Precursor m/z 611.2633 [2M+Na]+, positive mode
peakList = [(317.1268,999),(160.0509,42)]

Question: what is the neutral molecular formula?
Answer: C18H18N2O2
Question: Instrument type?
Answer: Bruker timsTOF Pro 2
Question: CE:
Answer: 40 eV
Question: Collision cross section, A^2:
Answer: 229.6
